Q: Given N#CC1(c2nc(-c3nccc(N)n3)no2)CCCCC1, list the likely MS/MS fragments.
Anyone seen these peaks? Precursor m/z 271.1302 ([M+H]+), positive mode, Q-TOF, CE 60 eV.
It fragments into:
# m/z  I  ion
94.0405  100  C4H4N3+
79.0547  91  C6H7+
81.0704  90  C6H9+
121.0513  38  C5H5N4+
77.0392  27  C6H5+
67.0298  22
137.0462  18
93.0578  18  C6H7N+
91.0548  14  C7H7+
120.0193  4  C5H2N3O+
92.0250  4  C4H2N3+
136.0621  4  C5H6N5+
119.0355  3  C5H3N4+
104.0248  3  C5H2N3+
66.0465  3  C5H6+
65.0393  3  C5H5+
92.0502  2  C6H6N+
68.0372  2
Ion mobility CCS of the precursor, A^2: 172.2
